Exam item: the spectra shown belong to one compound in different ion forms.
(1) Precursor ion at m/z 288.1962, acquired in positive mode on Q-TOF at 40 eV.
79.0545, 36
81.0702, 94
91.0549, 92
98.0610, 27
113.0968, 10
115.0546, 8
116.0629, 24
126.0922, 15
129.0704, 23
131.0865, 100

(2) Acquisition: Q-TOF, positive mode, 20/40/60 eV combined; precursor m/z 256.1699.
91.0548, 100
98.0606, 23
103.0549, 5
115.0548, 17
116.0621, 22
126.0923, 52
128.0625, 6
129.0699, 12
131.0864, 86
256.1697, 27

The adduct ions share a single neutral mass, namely 287.1889 from 288.1962 as [M+H]+, 287.1888 from 256.1699 as [M+H-CH3OH]+.
Formula	C18H25NO2
Fragments	from the [M+H-CH3OH]+ precursor, 131.0864 C10H11+, 126.0923 C7H12NO+, 116.0621 C9H8+, 98.0606 C5H8NO+, 91.0548 C7H7+
Smiles	COCCC1(C(=O)NCC2CC2c2ccccc2)CCC1
